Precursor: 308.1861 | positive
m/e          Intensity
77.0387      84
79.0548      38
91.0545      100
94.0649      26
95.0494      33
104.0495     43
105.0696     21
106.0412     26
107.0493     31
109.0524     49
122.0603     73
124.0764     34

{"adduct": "[M+H]+", "neutral_mass": "307.1784", "formula": "C17H25NO4", "fragments": "122.0603 C7H8NO+; 109.0524 C6H7NO+; 104.0495 C7H6N+; 91.0545 C7H7+; 77.0387 C6H5+", "smiles": "CCOc1cc(NC(=O)CC(CC)(CC)C(=O)O)ccc1C", "instrument": "Bruker timsTOF Pro 2", "collision_energy": "60 eV", "ccs": "179.2"}
